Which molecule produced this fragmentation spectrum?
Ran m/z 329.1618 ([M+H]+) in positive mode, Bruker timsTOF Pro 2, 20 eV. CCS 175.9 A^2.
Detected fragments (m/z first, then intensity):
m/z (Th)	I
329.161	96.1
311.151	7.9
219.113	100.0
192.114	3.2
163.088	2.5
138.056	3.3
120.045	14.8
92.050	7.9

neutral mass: 328.1535
precursor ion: C17H21N4O3+
fragments: 311.151 C17H19N4O2+; 219.113 C12H15N2O2+; 138.056 C7H8NO2+; 120.045 C7H6NO+; 92.050 C6H6N+
neutral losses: H2O (water) to 311.151
formula: C17H20N4O3
rdbe: 10
groups: amide; pyridine; morpholine
smiles: Cc1cccc(C(=O)N2CCOC(C)C2c2nc(C3CC3)no2)n1
